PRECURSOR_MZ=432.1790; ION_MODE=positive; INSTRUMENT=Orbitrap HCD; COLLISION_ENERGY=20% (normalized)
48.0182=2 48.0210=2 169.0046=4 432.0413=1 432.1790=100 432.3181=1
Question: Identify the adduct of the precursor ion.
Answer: [M+H]+
Question: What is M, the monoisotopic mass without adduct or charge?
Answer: 431.1724
Question: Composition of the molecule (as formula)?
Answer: C21H26ClN5O3
Question: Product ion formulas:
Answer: 169.0046 C8H6ClO2+
Question: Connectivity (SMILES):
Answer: COc1ccc(Cl)cc1C(=O)N1CCN(c2nc(C)cc(N3CCOCC3)n2)CC1
